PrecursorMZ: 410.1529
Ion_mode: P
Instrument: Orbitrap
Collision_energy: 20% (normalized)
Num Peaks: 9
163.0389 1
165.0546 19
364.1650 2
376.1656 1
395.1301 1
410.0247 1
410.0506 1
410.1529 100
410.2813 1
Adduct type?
[M+H]+
Elemental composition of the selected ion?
C22H24N3O3S+
m/z 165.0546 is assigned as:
C9H9O3+
What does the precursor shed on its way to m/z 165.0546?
C13H15N3S
Molecular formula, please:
C22H23N3O3S
Count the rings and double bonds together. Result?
13
Contained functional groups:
amide; methoxy; thioether; benzene ring; pyrazole
Best-matching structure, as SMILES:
COc1cccc(C(=O)Nc2c3c(nn2-c2cc(C)cc(C)c2)CSC3)c1OC
